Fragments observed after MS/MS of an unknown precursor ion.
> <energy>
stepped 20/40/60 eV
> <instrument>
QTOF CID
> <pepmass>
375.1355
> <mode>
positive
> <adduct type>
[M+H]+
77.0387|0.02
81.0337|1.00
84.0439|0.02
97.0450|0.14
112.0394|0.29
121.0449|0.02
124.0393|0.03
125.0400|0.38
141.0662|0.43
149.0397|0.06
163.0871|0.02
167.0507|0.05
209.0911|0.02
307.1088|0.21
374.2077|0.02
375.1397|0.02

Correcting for [M+H]+, the parent compound comes out at 375.1355 - 1.0073 = 374.1282 Da.
formula_candidates=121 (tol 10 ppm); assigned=C19H19FN2O5; error=+1.1 ppm; rdbe=11
Sub-formulas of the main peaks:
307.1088 C15H16FN2O4+, loss of C4H4O
141.0662 C6H9N2O2+, loss of C13H11FO3
112.0394 C5H6NO2+, loss of C14H14FNO3
97.0450 C6H6F+, loss of C13H14N2O5
81.0337 C5H5O+, loss of C14H15FN2O4
Which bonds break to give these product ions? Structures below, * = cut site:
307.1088 *CN1CC(C(=O)NC(CC(=O)O)c2ccc(F)cc2)CC1=O
141.0662 *CN1CC(C(=O)N*)CC1=O
112.0394 *C(=O)C1CC(=O)N(*)C1
97.0450 *c1ccc(F)cc1
The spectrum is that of 3-(4-fluorophenyl)-3-({1-[(furan-2-yl)methyl]-5-oxopyrrolidin-3-yl}formamido)propanoic acid, C19H19FN2O5, SMILES O=C(O)CC(NC(=O)C1CC(=O)N(Cc2ccco2)C1)c1ccc(F)cc1.
